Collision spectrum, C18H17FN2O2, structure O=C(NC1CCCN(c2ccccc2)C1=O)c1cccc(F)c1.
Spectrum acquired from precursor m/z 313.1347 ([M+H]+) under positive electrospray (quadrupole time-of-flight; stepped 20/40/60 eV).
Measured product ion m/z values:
s [above 30% of base peak]: m/z 95.0304, 123.0254, 146.0973, 295.1245, 313.1351
m [5-30%]: m/z 75.0241, 77.0402, 104.0507, 106.0663, 144.0818, 174.0921
w [below 5%]: m/z 74.0165
